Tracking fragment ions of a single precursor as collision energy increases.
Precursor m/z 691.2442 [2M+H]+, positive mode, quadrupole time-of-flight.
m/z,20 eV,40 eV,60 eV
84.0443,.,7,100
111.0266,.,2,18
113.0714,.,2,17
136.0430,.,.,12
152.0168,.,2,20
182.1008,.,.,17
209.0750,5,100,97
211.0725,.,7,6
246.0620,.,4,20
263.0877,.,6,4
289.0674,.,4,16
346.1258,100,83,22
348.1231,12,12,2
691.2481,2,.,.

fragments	289.0674 C11H17N2O3S2+; 209.0750 C10H13N2OS+; 152.0168 C7H6NOS+; 136.0430 C4H10NO2S+; 113.0714 C5H9N2O+; 111.0266 C6H7S+; 84.0443 C4H6NO+
formula	C14H23N3O3S2
smiles	O=S(=O)(c1ccc(CCNC(=O)N2CCC2)s1)N(CC)CC
